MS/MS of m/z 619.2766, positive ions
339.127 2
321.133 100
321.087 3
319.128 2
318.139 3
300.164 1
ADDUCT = [2M+Na]+
FORMULA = C16H18N4O2
FRAGMENTS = 321.133 C16H18N4NaO2+
INSTRUMENT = Bruker timsTOF Pro 2
COLLISION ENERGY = 20 eV
CCS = 244.8
